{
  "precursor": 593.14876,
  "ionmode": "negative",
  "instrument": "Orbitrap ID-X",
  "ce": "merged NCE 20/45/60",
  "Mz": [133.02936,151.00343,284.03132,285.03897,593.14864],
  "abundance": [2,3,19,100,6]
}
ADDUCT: [M-H]-
FORMULA: C27H30O15
SMILES: CC1OC(OCC2OC(Oc3cc(O)c4c(=O)cc(-c5ccc(O)c(O)c5)oc4c3)C(O)C(O)C2O)C(O)C(O)C1O
NAME: Luteolin 7-rutinoside
REPORTED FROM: Mentha x piperita, Cynara cardunculus, Trachycarpus wagnerianus, among others
